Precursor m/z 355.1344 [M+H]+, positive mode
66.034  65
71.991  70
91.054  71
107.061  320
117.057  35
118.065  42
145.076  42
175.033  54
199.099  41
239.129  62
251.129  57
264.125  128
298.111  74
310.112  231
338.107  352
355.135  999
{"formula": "C17H18N6OS", "fragments": "338.107 C17H16N5OS+; 310.112 C16H16N5S+; 298.111 C15H16N5S+; 199.099 C11H11N4+; 175.033 C9H7N2S+; 107.061 C6H7N2+; 91.054 C7H7+", "rdbe": "12", "smiles": "S(c1cc(C)nc(C)n1)c1nnc(-c2cccc(C)c2)n1CC(N)=O", "instrument": "Bruker timsTOF Pro 2", "collision_energy": "20/40/60 eV combined", "ccs": "186.8"}
